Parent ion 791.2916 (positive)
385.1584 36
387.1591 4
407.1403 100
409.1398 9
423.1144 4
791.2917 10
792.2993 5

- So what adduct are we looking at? [2M+Na]+
- What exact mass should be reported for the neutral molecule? 384.1508
- MolecularFormula: C21H24N2O3S
- Which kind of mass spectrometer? Bruker timsTOF Pro 2
- Collision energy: 20 eV
- Collision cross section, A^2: 277.6
